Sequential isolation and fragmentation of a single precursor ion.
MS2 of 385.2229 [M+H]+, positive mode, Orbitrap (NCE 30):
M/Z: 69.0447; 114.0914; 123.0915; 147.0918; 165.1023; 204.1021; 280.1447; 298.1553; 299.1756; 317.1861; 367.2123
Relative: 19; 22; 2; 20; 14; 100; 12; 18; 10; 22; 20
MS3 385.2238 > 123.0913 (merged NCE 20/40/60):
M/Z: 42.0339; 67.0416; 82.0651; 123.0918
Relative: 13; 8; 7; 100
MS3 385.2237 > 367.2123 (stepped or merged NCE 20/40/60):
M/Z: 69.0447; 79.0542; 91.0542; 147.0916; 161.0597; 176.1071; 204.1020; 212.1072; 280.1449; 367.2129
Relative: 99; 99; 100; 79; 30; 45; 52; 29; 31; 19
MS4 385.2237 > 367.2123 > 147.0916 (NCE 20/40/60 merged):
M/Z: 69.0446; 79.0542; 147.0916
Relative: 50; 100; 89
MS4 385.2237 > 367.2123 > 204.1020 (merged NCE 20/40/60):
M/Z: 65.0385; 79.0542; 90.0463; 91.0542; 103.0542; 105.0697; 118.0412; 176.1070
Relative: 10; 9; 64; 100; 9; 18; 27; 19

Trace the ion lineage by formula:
C21H29N4O3+ -(C14H18N2O3)-> C7H11N2+
C21H29N4O3+ -(H2O)-> C21H27N4O2+ -(C12H16N2O2)-> C9H11N2+
C21H29N4O3+ -(H2O)-> C21H27N4O2+ -(C9H13N3)-> C12H14NO2+
FORMULA: C21H28N4O3
SMILES: C1C(Cn2cccn2)CC(O)C1NCc1ccc(C(=O)N2CCOCC2)cc1
